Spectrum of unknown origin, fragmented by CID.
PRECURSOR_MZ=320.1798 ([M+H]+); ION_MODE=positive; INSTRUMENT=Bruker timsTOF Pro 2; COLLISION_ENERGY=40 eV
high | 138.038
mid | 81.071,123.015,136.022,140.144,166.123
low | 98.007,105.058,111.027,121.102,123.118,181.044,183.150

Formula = C17H25N3OS
Groups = urea; pyrrolidine; thiazole
Smiles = O=C(NC(c1nccs1)C1CC1)N1CCC2(CCCCC2)C1
